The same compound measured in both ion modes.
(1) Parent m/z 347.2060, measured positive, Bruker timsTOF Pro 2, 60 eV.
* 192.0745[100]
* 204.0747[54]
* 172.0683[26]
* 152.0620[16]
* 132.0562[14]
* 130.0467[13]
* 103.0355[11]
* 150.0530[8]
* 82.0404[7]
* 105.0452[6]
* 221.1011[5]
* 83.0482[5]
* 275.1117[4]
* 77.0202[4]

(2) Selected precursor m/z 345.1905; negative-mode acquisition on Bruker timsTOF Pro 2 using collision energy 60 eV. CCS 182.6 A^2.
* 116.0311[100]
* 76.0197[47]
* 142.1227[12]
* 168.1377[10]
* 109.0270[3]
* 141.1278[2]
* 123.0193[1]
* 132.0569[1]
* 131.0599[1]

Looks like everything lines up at 346.1987 from 347.2060 as [M+H]+, 346.1978 from 345.1905 as [M-H]- neutral.
Formula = C16H25F3N4O
Fragments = from the [M+H]+ precursor, 204.0747 C8H9F3N3+, 192.0745 C7H9F3N3+, 172.0683 C7H8F2N3+, 152.0620 C7H7FN3+, 103.0355 C5H5F2+
Smiles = CCCCC(CC)C(=O)NCc1nnc2n1CCC(C(F)(F)F)C2
Name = 2-ethyl-N-{[7-(trifluoromethyl)-5H,6H,7H,8H-[1,2,4]triazolo[4,3-a]pyridin-3-yl]methyl}hexanamide
